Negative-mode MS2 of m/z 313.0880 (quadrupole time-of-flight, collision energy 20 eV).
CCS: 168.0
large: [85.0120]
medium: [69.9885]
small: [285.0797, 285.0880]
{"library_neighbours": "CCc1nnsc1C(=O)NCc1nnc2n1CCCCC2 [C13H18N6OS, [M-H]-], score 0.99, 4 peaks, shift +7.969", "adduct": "[M-H]-", "formula": "C14H14N6OS", "rdbe": "11", "name": "4-ethyl-N-[(4-phenyl-4H-1,2,4-triazol-3-yl)methyl]-1,2,3-thiadiazole-5-carboxamide", "smiles": "CCc1nnsc1C(=O)NCc1nncn1-c1ccccc1"}
